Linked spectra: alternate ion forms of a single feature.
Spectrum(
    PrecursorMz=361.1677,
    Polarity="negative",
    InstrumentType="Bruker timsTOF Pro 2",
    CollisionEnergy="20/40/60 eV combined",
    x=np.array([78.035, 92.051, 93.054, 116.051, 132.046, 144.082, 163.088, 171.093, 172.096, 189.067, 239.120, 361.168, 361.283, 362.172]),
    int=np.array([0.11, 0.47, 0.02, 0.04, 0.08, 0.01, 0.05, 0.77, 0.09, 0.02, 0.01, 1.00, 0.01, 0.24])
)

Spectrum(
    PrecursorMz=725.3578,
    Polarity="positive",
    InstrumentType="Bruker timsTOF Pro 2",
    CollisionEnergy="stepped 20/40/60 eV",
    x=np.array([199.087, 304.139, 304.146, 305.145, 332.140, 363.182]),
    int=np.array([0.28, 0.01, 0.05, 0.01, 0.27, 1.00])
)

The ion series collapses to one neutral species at 362.1750 from 361.1677 as [M-H]-, 362.1753 from 725.3578 as [2M+H]+.
1. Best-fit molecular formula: C21H22N4O2
2. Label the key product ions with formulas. from the [2M+H]+ precursor, 363.182 C21H23N4O2+; 332.140 C20H18N3O2+; 304.146 C19H18N3O+; 199.087 C12H11N2O+
3. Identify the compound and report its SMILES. CCc1c(C(=O)Nc2ccc(CC(=O)NC)cc2)cnn1-c1ccccc1
